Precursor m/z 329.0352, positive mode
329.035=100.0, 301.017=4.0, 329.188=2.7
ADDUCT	[M+H]+
CANDIDATE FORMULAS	C12H15Cl2FO5 (-0.4 ppm), C10H15F2N2O2PS2 (-0.4 ppm), C16H10Cl2N4 (-1.0 ppm), C7H13F4N2O4PS (+2.9 ppm), C10H13FO9S (+4.5 ppm); 61 CHNOPSFCl formulas within 5 ppm
FORMULA	C16H10Cl2N4
PRECURSOR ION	C16H11Cl2N4+
NAME	1-Desmethyl Triazolam
SMILES	Clc1ccc2c(c1)C(c1ccccc1Cl)=NCc1nncn1-2
INSTRUMENT	Orbitrap ID-X
COLLISION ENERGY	NCE 20%
